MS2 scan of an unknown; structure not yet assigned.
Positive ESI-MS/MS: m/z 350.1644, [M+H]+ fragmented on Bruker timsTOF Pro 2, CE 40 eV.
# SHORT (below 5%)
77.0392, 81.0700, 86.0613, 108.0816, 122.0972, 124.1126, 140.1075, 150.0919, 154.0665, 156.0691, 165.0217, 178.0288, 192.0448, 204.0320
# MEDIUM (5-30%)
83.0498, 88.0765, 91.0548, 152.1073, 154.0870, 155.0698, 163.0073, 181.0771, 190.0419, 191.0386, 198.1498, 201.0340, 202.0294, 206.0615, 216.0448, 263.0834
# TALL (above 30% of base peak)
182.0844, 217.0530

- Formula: C18H24ClN3O2
- Contained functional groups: tertiary amine; aniline nitrogen; nitrile; benzene ring; morpholine; aryl chloride
- Putative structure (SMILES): CCOC1CC(CNc2cc(Cl)ccc2C#N)(N2CCOCC2)C1
